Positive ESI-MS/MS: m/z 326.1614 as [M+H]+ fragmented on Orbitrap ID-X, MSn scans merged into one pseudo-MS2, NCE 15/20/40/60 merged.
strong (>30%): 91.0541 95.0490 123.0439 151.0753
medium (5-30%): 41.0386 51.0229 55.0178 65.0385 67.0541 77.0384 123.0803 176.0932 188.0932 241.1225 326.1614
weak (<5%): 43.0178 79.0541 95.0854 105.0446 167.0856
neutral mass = 325.1539
candidate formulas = C17H19N5O2 (+0.8 ppm), C13H24FNO7 (+1.4 ppm), C12H22F3N5S (-2.1 ppm); 16 CHNOPSFCl formulas within 5 ppm
formula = C17H19N5O2
fragments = 241.1225 C16H17O2+; 188.0932 C9H10N5+; 176.0932 C8H10N5+; 151.0753 C9H11O2+; 123.0803 C8H11O+; 91.0541 C7H7+; 77.0384 C6H5+
diagnostic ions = 91.0541 = benzyl/tropylium, 77.0384 = phenyl
rdbe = 11
groups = benzene ring
smiles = CCOc1cccc(CNc2nn[nH]n2)c1OCc1ccccc1
